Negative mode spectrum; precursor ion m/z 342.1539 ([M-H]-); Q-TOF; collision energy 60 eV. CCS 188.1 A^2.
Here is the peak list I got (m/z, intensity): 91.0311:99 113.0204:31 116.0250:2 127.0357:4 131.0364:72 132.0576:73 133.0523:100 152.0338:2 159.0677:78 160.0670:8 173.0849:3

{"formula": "C18H19F2N5", "smiles": "Fc1ccc(CN2CCC(Nc3ncnn4cccc34)CC2)cc1F"}
